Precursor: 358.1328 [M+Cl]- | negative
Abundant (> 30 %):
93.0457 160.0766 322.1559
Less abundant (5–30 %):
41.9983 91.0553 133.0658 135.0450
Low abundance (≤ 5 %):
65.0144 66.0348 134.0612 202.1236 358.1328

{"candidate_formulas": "C19H21N3O2 (+0.1 ppm), C14H24F3N3S (-2.8 ppm), C13H27Cl2N5 (-2.9 ppm); 14 CHNOPSFCl formulas within 5 ppm", "formula": "C19H21N3O2", "diagnostic_ions": "41.9983 = cyanate", "smiles": "Cc1ccc(C(=O)N2CCCC(C(=O)Nc3ccncc3)C2)cc1", "instrument": "Orbitrap ID-X, MSn scans merged into one pseudo-MS2", "collision_energy": "stepped or merged NCE 15/20/40/60"}
